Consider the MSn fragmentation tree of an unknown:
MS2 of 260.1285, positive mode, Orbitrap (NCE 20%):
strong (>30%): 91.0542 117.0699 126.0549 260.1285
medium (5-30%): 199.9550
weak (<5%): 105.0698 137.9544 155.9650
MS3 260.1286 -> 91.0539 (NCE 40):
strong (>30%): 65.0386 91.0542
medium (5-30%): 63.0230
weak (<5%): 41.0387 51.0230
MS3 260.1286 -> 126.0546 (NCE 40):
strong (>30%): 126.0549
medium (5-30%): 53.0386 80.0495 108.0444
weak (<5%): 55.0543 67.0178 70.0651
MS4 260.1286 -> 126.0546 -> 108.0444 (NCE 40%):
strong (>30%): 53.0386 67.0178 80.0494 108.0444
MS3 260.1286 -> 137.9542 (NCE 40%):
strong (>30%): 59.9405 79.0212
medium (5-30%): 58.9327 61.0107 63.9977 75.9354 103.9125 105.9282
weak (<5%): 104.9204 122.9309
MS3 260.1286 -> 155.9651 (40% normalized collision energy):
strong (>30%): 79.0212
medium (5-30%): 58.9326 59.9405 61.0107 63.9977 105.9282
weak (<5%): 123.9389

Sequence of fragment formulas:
C15H18NO3+ -(C8H11NO3)-> C7H7+
C15H18NO3+ -(C9H10O)-> C6H8NO2+ -(H2O)-> C6H6NO+
{"adduct": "[M+H]+", "formula": "C15H17NO3", "smiles": "Cc1c(O)c(=O)ccn1C(CO)Cc1ccccc1"}
